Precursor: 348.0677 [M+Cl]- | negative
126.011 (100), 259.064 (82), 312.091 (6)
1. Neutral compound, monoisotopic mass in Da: 313.0982
2. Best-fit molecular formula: C17H16ClN3O
3. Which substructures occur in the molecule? nitrile, urea, benzene ring, aryl chloride
4. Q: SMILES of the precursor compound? N#CCCN(Cc1ccccc1)C(=O)Nc1ccc(Cl)cc1
5. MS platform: Orbitrap ID-X
6. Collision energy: 20% (normalized)
